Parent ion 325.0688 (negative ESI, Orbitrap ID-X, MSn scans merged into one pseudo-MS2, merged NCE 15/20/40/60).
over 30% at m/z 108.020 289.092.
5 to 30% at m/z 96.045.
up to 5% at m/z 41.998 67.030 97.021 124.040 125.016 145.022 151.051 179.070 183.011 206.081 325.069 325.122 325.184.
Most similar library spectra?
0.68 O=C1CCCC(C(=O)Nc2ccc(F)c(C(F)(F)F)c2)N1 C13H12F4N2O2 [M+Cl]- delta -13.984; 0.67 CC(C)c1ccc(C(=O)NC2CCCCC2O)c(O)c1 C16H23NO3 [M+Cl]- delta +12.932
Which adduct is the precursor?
[M+Cl]-
MolecularFormula:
C11H13F3N4O2
Assigned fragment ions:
289.092 C11H12F3N4O2-, 108.020 C4H2N3O-, 96.045 C5H6NO-, 41.998 CNO-
Translate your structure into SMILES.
O=C1CCCC(C(=O)Nc2cnn(CC(F)(F)F)c2)N1
